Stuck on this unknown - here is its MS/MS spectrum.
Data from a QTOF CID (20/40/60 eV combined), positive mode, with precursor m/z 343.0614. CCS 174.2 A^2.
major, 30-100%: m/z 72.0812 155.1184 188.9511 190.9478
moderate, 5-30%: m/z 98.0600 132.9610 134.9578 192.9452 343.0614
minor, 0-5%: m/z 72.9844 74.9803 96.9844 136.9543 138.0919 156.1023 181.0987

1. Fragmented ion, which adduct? [M+H]+
2. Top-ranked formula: C15H16Cl2N2O3
3. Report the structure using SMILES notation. O=C(NCC1CC(=O)N(C2CC2)C1)c1c(O)cc(Cl)cc1Cl
